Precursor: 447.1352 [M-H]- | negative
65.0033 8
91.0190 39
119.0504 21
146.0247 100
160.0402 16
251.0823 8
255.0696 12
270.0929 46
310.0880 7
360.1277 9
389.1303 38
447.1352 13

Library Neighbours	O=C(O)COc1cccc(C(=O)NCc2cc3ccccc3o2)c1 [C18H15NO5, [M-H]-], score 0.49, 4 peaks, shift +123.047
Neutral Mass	448.1435
Candidate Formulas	C16H20F4N8OS (+1.8 ppm), C25H21FN2O5 (-2.2 ppm), C17H23ClF2N6O4 (-2.8 ppm), C19H19F3N8S (+4.3 ppm); 135 CHNOPSFCl formulas within 5 ppm
Formula	C25H21FN2O5
Fragments	389.1303 C23H18FN2O3-; 146.0247 C8H4NO2-; 91.0190 C6H3O-
Groups	amide, lactam, benzene ring, aryl fluoride
Smiles	O=C(COc1cccc2c1CCN(Cc1ccc(F)cc1)C2=O)Nc1ccc2c(c1)OCO2
Instrument	Orbitrap ID-X, MSn scans merged into one pseudo-MS2
Collision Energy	merged NCE 20/30/40/60
